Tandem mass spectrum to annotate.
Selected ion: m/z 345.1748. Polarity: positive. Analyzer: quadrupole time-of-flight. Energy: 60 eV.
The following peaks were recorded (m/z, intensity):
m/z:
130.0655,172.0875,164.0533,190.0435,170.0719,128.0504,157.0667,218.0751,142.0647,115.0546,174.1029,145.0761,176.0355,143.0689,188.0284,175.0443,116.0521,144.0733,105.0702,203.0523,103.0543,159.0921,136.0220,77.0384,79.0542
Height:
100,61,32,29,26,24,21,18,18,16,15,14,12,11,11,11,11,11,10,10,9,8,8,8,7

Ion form [M+H]+; neutral M computed as 345.1748 - 1.0073 = 344.1675.
For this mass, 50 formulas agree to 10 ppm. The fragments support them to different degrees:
C18H24N4OS +1.3 ppm, 93%
C11H21FN10S +5.8 ppm, 88%
C9H23F2N8O2P +7.4 ppm, 85%
C18H21FN4O2 +7.8 ppm, 86%
C18H24N4OS was retained as the molecular formula: +1.3 ppm, RDBE 9, best fragment agreement.
Proposed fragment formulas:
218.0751 C11H12N3S+, loss of C7H13NO
190.0435 C9H8N3S+, loss of C9H17NO
188.0284 C9H6N3S+, loss of C9H19NO
174.1029 C10H12N3+, loss of C8H13NOS
172.0875 C10H10N3+, loss of C8H15NOS
170.0719 C10H8N3+, loss of C8H17NOS
157.0667 C8H13OS+, loss of C10H12N4
116.0521 C5H10NS+, loss of C13H15N3O
105.0702 C8H9+, loss of C10H16N4OS
Result: N-cyclohexyl-2-{[4-(2-ethylphenyl)-4H-1,2,4-triazol-3-yl]sulfanyl}acetamide | C18H24N4OS | CCc1ccccc1-n1cnnc1SCC(=O)NC1CCCCC1
